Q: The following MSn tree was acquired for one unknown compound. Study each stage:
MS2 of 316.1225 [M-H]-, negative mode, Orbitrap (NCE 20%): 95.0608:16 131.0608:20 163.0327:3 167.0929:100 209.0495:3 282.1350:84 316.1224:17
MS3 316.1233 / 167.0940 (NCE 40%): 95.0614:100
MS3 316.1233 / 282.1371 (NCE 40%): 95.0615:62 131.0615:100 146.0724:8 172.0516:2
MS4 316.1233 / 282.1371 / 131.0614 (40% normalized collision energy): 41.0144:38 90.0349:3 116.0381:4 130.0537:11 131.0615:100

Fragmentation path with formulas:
C15H18N5OS-, minus C8H7NS gives C7H11N4O-
C15H18N5OS-, minus H2S gives C15H16N5O-
- What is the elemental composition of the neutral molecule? C15H19N5OS
- Structure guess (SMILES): c1(C)cc(C)nn1CC(=O)NNC(=S)Nc1cccc(C)c1
- Compound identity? 2-[(3,5-dimethyl-1H-pyrazol-1-yl)acetyl]-N-(3-methylphenyl)hydrazinecarbothioamide
